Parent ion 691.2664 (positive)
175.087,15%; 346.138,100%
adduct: [2M+H]+
formula: C18H17F2N3O2
precursor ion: C36H35F4N6O4+
name: 2-(2,4-difluorophenyl)-N-[(2S,3R)-1-methyl-5-oxo-2-(pyridin-3-yl)pyrrolidin-3-yl]acetamide
smiles: CN1C(=O)CC(NC(=O)Cc2ccc(F)cc2F)C1c1cccnc1
instrument: Bruker timsTOF Pro 2
collision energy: 40 eV
ccs: 260.0
